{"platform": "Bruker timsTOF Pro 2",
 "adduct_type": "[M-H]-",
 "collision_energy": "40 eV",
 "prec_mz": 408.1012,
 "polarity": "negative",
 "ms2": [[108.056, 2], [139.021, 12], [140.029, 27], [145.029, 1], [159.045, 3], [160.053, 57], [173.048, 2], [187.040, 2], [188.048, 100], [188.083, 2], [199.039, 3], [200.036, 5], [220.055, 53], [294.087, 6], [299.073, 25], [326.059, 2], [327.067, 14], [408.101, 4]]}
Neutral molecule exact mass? 409.1096. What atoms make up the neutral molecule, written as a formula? C21H19N3O4S. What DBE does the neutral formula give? 14. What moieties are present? phenol; thioether; benzene ring; furan. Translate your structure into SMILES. c1cc2c(CSc3nnc(C4CC4)n3Cc3ccco3)cc(=O)oc2c(C)c1O.
